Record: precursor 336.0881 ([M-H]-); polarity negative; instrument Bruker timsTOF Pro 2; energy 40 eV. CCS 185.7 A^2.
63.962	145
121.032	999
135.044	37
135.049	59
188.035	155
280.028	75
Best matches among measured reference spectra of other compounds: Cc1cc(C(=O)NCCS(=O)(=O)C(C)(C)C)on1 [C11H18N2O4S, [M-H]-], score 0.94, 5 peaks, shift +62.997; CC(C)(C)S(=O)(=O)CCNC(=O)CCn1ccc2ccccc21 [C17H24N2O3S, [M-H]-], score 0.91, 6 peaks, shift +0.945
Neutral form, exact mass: 337.0959
Formula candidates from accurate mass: C11H16F5NO5 (+1.5 ppm), C20H19NS2 (-1.5 ppm), C14H18F3NO3S (-1.7 ppm), C12H15F4N5S (-9.1 ppm); 83 CHNOPSFCl formulas within 10 ppm
What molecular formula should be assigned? C14H18F3NO3S
Which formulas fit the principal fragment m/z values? 280.028 C10H9F3NO3S-, 121.032 C4H9O2S-, 63.962 O2S-
Neutral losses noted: C4H8 (butene) to 280.028
Propose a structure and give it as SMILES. CC(C)(C)S(=O)(=O)CCNC(=O)c1cccc(C(F)(F)F)c1
